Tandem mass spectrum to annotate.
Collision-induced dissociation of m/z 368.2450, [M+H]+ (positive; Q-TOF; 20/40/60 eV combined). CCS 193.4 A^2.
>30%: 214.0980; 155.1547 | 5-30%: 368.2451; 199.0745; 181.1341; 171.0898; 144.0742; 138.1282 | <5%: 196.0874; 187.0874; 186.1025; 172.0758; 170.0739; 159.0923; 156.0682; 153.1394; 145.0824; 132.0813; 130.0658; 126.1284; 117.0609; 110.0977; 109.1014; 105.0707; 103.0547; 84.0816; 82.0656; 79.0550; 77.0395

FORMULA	C21H29N5O
SMILES	Cc1ccc(-n2cc(NC(=O)N3CCC(C4CCNC4)CC3)cn2)c(C)c1
NAME	N-[1-(2,4-dimethylphenyl)-1H-pyrazol-4-yl]-4-(pyrrolidin-3-yl)piperidine-1-carboxamide
